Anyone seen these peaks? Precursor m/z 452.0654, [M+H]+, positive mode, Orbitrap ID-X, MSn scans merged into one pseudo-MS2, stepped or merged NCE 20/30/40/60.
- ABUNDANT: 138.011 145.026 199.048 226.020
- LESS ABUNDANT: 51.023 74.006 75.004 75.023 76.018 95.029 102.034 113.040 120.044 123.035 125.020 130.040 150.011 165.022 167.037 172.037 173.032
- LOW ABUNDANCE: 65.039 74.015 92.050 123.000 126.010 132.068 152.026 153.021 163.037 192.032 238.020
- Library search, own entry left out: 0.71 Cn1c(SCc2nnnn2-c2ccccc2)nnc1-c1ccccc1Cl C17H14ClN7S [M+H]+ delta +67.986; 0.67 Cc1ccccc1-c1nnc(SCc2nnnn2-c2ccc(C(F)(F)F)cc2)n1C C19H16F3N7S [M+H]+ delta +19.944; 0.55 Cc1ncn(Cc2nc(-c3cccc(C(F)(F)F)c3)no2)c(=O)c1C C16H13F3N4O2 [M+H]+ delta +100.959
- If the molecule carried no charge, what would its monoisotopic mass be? 451.0594
- Formula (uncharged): C18H13ClF3N7S
- Parent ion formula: C18H14ClF3N7S+
- Interpreted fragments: 226.020 C9H9ClN3S+, 145.026 C7H4F3+, 75.023 C6H3+
- Tentative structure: Cn1c(SCc2nnnn2-c2ccc(C(F)(F)F)cc2)nnc1-c1ccccc1Cl
